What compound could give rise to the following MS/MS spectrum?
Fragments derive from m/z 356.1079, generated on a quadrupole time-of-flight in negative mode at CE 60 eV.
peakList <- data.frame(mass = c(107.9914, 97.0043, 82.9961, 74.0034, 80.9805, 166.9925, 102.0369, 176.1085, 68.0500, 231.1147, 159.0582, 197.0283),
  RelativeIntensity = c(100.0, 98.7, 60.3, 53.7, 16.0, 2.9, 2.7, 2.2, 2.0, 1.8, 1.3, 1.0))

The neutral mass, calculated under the [M-H]- assumption, is 356.1079 + 1.0073 = 357.1152 Da.
86 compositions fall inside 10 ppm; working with C18H19N3O3S (+1.3 ppm; RDBE 11).
Explaining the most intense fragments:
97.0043 C3HN2O2-, loss of C15H17NOS
82.9961 C4H3S-, loss of C14H15N3O3
80.9805 C4HS-, loss of C14H17N3O3
Our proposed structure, C(CCC)(NC(=O)Cn1nc(-c2cccs2)oc1=O)c1ccccc1, matches the formula C18H19N3O3S.
